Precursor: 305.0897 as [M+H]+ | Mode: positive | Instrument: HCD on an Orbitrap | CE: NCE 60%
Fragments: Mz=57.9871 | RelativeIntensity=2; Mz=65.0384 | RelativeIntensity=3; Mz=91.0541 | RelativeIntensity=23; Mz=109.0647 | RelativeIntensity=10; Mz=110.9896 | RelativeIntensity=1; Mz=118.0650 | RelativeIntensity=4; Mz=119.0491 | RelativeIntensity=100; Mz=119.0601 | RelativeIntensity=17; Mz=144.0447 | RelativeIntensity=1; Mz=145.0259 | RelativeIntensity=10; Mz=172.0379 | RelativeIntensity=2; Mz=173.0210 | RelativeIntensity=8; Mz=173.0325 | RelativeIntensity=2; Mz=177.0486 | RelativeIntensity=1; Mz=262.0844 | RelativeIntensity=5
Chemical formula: C16H11F3N2O. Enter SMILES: Cc1ccc(-c2nnc(-c3ccc(C(F)(F)F)cc3)o2)cc1.
